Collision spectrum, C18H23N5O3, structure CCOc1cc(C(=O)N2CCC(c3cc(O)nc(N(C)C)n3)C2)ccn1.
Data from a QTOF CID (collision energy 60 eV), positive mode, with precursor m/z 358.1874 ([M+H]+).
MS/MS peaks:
(66.0354, 33) = C4H4N+
(71.0616, 36)
(94.0292, 100) = C5H4NO+
(94.0649, 31) = C6H8N+
(110.0594, 33) = C6H8NO+
(122.0251, 38) = C6H4NO2+
(122.0617, 23) = C7H8NO+
(150.0551, 36) = C8H8NO2+
